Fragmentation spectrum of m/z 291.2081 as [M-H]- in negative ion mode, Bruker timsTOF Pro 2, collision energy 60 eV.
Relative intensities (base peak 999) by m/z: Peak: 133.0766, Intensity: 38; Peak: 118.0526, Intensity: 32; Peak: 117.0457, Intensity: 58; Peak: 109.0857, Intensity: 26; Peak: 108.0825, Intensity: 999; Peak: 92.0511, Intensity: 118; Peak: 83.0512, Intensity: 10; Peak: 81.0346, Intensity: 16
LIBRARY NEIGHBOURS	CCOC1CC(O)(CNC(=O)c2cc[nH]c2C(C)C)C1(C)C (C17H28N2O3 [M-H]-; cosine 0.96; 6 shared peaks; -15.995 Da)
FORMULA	C17H28N2O2
FRAGMENTS	133.0766 C8H9N2-, 118.0526 C7H6N2-, 117.0457 C7H5N2-, 108.0825 C7H10N-, 92.0511 C6H6N-
SMILES	CC(C)c1[nH]ccc1C(=O)NCC(C)(C)C1(O)CCCC1
